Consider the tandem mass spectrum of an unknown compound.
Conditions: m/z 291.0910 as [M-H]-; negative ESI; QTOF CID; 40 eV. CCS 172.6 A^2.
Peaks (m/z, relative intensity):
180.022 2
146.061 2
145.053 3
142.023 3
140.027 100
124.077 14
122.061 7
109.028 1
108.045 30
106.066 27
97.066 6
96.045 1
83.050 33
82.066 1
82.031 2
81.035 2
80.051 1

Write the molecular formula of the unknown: C15H17ClN2O2
Proposed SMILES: n1oc(C)c(CCC(=O)Nc2ccc(C)c(Cl)c2)c1C
